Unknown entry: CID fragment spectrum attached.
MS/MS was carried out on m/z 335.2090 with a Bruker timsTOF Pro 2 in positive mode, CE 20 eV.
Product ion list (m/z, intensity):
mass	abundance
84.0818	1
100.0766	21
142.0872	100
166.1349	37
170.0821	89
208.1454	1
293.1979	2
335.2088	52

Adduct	[M+H]+
Formula	C17H26N4O3
Smiles	COC1CC(C(=O)N2CCCC(n3cc(C)cn3)C2)N(C(C)=O)C1
